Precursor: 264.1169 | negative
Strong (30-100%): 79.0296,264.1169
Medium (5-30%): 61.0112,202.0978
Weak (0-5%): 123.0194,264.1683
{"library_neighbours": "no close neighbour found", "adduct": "[M-H]-", "formula": "C13H19N3OS", "fragments": "202.0978 C11H12N3O-, 79.0296 C4H3N2-, 61.0112 C2H5S-", "smiles": "CCSC1CCCC(NC(=O)c2cncnc2)C1", "instrument": "Orbitrap ID-X", "collision_energy": "NCE 20%"}
